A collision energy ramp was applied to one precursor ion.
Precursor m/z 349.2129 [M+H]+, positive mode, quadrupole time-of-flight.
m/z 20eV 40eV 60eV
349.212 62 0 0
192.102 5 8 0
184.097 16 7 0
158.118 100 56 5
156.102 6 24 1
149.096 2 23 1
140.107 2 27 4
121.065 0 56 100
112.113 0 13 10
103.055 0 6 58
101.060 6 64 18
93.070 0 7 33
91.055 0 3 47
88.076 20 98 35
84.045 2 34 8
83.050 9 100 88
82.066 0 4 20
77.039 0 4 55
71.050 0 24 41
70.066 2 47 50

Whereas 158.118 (C8H16NO2+) is the most intense fragment under gentle conditions, 121.065 (C8H9O+) prevails under harsh ones.
fragments: 184.097 C9H14NO3+, 158.118 C8H16NO2+, 156.102 C8H14NO2+, 149.096 C10H13O+, 140.107 C8H14NO+, 121.065 C8H9O+, 112.113 C7H14N+, 103.055 C8H7+
formula: C19H28N2O4
smiles: c1ccc(OCC)cc1CCNC(=O)N1CC(C)OC2(CCOC2)C1
name: N-[2-(3-ethoxyphenyl)ethyl]-7-methyl-2,6-dioxa-9-azaspiro[4.5]decane-9-carboxamide
